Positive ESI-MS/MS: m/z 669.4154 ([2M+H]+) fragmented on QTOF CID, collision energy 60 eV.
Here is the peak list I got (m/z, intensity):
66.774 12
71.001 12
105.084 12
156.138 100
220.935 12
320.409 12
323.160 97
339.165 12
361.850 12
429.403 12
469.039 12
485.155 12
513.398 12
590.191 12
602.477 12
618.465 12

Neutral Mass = 334.2057
Formula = C19H27FN2O2
Fragments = 156.138 C9H18NO+
Smiles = Cc1cc(C(C)NC(=O)N2CCCC(OC3CCC3)C2)ccc1F
